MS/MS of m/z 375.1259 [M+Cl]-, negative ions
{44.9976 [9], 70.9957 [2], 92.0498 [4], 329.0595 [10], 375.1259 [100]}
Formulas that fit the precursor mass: C14H26ClFN2O4 (0.0 ppm), C15H24N4O3S (-1.2 ppm), C16H17FN8 (+1.4 ppm), C15H30ClO4P (-1.5 ppm), C13H18F2N8O (-2.0 ppm); 21 CHNOPSFCl formulas within 5 ppm. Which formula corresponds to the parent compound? C15H24N4O3S. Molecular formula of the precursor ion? C15H24ClN4O3S-. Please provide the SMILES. CN(C)S(=O)(=O)N1CCC(CNC(=O)Nc2ccccc2)CC1. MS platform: Orbitrap ID-X. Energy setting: stepped or merged NCE 15/20/60.
